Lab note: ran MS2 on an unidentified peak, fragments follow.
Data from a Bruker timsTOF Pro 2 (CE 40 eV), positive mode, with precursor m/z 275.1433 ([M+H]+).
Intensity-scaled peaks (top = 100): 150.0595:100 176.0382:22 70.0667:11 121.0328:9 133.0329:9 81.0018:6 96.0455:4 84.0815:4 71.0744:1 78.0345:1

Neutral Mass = 274.1351
Precursor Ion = C12H23N2O3S+
Diagnostic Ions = 70.0667 = pyrrolinium (proline/pyrrolidine immonium)
Formula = C12H22N2O3S
Groups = urea; pyrrolidine; prenyl
Smiles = C(C=C(C)C)CNC(=O)N1CCC(S(C)(=O)=O)C1
